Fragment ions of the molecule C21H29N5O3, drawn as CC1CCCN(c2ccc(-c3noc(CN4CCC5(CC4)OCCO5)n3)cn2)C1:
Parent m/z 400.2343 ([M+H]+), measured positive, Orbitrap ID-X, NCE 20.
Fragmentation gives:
Product m/z: 156.1019, 202.1340, 286.1668, 400.2342
abundance: 39, 10, 6, 100
label: C8H14NO2+, -, C15H20N5O+, C21H30N5O3+
